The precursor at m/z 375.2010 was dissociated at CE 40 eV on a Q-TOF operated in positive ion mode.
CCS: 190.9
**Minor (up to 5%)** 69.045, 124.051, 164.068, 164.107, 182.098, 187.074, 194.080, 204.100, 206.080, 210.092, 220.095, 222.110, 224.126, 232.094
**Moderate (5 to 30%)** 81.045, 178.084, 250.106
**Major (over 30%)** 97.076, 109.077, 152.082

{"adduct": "[M+H]+", "formula": "C17H25F3N4O2", "groups": "urea; piperidine; pyrazole; trifluoromethyl", "smiles": "CCn1cc(CNC(=O)N2CCC(C(F)(F)F)C3(CCOCC3)C2)cn1"}
